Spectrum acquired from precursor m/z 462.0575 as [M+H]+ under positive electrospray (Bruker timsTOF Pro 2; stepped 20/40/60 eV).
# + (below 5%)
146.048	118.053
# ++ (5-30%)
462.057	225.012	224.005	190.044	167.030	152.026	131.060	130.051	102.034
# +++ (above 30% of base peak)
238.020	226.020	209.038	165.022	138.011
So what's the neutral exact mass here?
461.0495
Which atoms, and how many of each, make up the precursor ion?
C18H17ClN7O2S2+
The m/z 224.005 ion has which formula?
C9H7ClN3S+
Provide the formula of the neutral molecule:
C18H16ClN7O2S2
Functional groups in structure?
sulfone; thioether; benzene ring; aryl chloride
Structure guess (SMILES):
S(Cc1nnnn1-c1ccc(S(C)(=O)=O)cc1)c1nnc(-c2ccccc2Cl)n1C
